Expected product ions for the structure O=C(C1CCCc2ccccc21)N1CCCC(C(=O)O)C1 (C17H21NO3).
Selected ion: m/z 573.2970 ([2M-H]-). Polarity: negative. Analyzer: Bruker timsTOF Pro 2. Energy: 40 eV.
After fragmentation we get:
strong (>30%): 128.072 [C6H10NO2-] 286.145 [C17H20NO3-]
weak (<5%): 131.086 [C10H11-] 242.155 [C16H20NO-]
CCS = 234.8
